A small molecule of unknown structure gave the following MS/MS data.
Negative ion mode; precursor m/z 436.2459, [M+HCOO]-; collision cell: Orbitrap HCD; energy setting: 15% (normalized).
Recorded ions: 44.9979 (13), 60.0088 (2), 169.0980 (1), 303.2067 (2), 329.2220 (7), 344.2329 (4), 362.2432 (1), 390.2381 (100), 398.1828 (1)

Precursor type [M+HCOO]-; M(neutral) = 436.2459 - 44.9982 = 391.2477 Da.
Of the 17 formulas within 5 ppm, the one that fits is C21H33N3O4 (+1.5 ppm, RDBE 7).
Assigned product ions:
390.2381 C21H32N3O4-, loss of formic acid from the adduct (CH2O2)
344.2329 C20H30N3O2-, loss of C2H4O4
329.2220 C20H29N2O2-, loss of C2H5NO4
44.9979 CHO2-, loss of C21H33N3O4
Explained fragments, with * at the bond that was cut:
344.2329 *N(*)C(C)C(CCCc1ccccc1)C(=O)NC(C(=O)NC)C(C)(C)C
329.2220 *C(C)C(CCCc1ccccc1)C(=O)NC(C(=O)NC)C(C)(C)C
Output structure CNC(=O)C(NC(=O)C(CCCc1ccccc1)C(C)N(O)C=O)C(C)(C)C, formula C21H33N3O4.
Chemical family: Organic acids and derivatives > Peptidomimetics > Hybrid peptides
